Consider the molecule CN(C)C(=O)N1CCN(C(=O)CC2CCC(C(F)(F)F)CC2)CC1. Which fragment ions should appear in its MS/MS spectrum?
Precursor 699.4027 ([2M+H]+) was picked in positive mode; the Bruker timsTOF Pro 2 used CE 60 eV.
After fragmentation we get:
193.084 2 C9H12F3O+
165.109 3
158.131 100 C7H16N3O+
113.072 15 C5H9N2O+
72.044 6 C3H6NO+
